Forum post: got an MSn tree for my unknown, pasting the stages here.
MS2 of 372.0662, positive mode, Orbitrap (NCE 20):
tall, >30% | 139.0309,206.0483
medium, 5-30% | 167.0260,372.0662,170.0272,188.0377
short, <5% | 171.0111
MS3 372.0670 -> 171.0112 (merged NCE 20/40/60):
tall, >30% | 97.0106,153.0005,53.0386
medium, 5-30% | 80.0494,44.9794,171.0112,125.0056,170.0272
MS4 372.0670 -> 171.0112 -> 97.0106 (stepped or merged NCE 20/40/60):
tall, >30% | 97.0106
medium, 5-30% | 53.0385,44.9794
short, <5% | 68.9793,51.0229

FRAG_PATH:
C16H19ClNO5S+ -(C9H12ClNO2)-> C7H7O3S+ -(C2H2O3)-> C5H5S+
{"adduct": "[M+H]+", "formula": "C16H18ClNO5S", "smiles": "O=C(O)C1CCS(=O)(=O)C12CN(C(=O)CCc1ccccc1Cl)C2"}
